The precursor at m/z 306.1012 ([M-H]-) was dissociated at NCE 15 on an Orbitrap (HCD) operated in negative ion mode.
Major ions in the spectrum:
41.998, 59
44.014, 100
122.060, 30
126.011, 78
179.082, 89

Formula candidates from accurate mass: C15H18ClN3O2 (-0.9 ppm), C12H21NO6S (-1.6 ppm), C8H17F4N5OS (-1.7 ppm), C10H19Cl2N7 (+1.9 ppm), C11H16F3N5S (+2.0 ppm); 19 CHNOPSFCl formulas within 5 ppm. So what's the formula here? C15H18ClN3O2. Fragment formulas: 179.082 C9H11N2O2-; 44.014 CH2NO-; 41.998 CNO-. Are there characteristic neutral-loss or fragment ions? 41.998 = cyanate. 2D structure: Cn1cccc1C(O)CCNC(=O)Nc1ccccc1Cl.
